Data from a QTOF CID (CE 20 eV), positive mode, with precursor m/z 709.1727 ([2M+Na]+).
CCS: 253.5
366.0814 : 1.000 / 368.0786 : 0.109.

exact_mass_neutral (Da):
343.0912
Provide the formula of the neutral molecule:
C15H21NO4S2
